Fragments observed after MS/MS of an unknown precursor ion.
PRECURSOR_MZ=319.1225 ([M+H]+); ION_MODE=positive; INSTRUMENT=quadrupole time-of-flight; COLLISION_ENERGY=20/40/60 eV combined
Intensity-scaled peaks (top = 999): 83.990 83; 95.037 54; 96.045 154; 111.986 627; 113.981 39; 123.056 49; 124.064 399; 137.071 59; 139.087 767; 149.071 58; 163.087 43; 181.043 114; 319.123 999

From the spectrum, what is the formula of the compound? C15H18N4O2S. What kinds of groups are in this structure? amide, aniline nitrogen, pyridine, pyrrolidine, thiazole. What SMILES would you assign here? CN(C)c1ncccc1OC1CCN(C(=O)c2cscn2)C1. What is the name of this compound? N,N-dimethyl-3-{[1-(1,3-thiazole-4-carbonyl)pyrrolidin-3-yl]oxy}pyridin-2-amine.
